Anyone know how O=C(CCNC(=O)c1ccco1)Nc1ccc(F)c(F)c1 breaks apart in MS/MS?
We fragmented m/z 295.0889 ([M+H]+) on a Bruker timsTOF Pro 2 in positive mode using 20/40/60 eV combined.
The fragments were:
**over 30%** 95.013; 124.040; 166.051
**5 to 30%** 112.040
**up to 5%** 113.020; 130.046; 184.058
Ion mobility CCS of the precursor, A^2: 165.5
